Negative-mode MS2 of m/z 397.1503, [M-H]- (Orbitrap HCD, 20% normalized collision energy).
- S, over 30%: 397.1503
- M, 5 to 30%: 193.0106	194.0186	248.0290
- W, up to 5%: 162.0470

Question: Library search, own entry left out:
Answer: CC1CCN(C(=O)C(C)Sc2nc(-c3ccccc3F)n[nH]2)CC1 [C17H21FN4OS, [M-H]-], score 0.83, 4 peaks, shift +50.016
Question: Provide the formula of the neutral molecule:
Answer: C21H23FN4OS
Question: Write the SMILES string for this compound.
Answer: CC(CCc1ccccc1)NC(=O)C(C)Sc1n[nH]c(-c2ccccc2F)n1
